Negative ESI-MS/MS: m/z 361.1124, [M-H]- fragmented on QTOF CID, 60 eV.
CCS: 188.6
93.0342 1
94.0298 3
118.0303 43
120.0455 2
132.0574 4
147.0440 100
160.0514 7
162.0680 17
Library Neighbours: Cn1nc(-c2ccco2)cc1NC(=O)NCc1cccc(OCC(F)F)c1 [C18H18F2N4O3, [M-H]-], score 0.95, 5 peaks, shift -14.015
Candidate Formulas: C18H20FN2O3P (+0.3 ppm), C17H16F2N4O3 (+1.7 ppm), C25H15FN2 (-6.2 ppm), C14H20F2N4O3S (-7.6 ppm); 107 CHNOPSFCl formulas within 10 ppm
Formula: C17H16F2N4O3
Precursor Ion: C17H15F2N4O3-
Smiles: Cn1nc(-c2ccco2)cc1NC(=O)NCc1cccc(OC(F)F)c1
